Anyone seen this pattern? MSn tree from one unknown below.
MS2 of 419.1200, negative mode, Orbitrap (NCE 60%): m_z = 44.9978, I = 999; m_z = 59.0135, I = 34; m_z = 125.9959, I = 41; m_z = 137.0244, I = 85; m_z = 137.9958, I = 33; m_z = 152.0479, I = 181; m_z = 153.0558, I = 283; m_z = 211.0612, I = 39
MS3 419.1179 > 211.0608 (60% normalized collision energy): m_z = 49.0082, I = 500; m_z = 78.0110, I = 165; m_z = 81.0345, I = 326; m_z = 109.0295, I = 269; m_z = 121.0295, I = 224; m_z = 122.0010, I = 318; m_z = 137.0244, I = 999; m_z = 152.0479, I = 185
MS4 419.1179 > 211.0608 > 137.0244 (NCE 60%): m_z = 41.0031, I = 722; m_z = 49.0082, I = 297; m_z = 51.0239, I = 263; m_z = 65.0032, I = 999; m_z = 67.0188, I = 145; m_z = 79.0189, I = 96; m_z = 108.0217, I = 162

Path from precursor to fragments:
C17H23O12- -(C7H12O7)-> C10H11O5-
PRECURSOR_TYPE:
[M+HCOO]-
Elemental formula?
C16H22O10
Propose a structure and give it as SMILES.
C1(O)C(O)C(CO)OC(OC(=O)c2cc(OC)c(OC)c(OC)c2)C1O
Record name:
C16H22O10
